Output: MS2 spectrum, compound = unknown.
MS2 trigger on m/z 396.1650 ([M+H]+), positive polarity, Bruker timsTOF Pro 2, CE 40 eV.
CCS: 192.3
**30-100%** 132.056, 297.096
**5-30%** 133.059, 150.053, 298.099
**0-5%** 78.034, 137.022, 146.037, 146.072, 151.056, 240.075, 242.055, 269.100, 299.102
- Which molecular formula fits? C18H20F3N5O2
- Translate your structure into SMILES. CN(C(=O)CN1CCC(c2nc(-c3ccncc3)no2)(C(F)(F)F)C1)C1CC1
